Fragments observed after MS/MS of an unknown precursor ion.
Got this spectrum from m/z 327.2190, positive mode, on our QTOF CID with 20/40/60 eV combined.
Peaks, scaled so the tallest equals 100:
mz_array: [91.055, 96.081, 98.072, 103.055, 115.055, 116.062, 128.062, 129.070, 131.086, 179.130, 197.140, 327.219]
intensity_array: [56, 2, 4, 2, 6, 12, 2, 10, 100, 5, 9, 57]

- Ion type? [M+H]+
- Main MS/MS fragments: 197.140 C9H17N4O+, 131.086 C10H11+, 129.070 C10H9+, 116.062 C9H8+, 91.055 C7H7+
- Which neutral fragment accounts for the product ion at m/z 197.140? C10H10
- Candidate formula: C19H26N4O
- Sum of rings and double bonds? 9
- Give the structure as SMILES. CC(=Cc1ccccc1)CN1CCCC(O)(Cc2nncn2C)C1
